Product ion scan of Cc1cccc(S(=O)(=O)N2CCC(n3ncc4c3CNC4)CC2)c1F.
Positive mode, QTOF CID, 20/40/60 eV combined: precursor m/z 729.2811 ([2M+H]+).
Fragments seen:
{365.144, 999}
{254.065, 190}
{256.080, 93}
{173.013, 23}
